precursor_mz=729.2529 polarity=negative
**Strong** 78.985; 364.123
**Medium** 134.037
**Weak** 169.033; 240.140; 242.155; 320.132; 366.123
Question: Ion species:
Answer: [2M-H]-
Question: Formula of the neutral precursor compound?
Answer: C18H23NO5S
Question: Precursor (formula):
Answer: C36H45N2O10S2-
Question: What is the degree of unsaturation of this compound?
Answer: 8
Question: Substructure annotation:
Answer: carboxylic acid, amide, sulfone, benzene ring, pyrrolidine
Question: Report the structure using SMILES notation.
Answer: CS(=O)(=O)Cc1ccc(C(=O)N2C(C(=O)O)CC3CCCCC32)cc1
Question: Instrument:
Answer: Bruker timsTOF Pro 2
Question: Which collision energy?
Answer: 60 eV
Question: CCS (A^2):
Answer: 259.0
